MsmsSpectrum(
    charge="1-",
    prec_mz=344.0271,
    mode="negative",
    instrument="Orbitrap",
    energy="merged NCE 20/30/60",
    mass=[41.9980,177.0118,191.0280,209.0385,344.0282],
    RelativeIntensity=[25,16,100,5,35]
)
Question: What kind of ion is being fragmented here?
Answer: [M-H]-
Question: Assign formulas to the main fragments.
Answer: 191.0280 C9H7N2OS-; 41.9980 CNO-
Question: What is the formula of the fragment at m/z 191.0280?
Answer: C9H7N2OS-
Question: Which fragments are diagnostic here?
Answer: 41.9980 = cyanate
Question: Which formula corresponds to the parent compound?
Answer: C16H12ClN3O2S
Question: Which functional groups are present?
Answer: amide, benzene ring, thiophene, pyrimidine, aryl chloride
Question: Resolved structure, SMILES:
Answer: O=C(Cn1cnc(-c2cccs2)cc1=O)Nc1ccccc1Cl
